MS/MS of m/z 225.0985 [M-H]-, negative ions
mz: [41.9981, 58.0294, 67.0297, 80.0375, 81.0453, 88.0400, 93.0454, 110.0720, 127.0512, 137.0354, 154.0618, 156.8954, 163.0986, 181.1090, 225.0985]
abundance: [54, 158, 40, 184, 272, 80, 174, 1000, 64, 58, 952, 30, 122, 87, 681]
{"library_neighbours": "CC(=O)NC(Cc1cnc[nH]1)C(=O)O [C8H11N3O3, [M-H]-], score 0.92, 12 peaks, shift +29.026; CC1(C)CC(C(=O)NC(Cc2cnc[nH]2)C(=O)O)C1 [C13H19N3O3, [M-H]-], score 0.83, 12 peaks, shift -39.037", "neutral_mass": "226.1066", "formula": "C9H14N4O3", "fragments": "154.0618 C6H8N3O2-; 110.0720 C5H8N3-; 81.0453 C4H5N2-", "class": "Hybrid peptides", "np_class": "Amino acids and Peptides; Small peptides", "groups": "carboxylic acid; amide; primary amine; imidazole", "smiles": "NCCC(=O)NC(Cc1cnc[nH]1)C(=O)O", "name": "L-Carnosine", "reported_from": "Homo sapiens", "instrument": "Orbitrap ID-X", "collision_energy": "NCE 20/30/60 merged"}
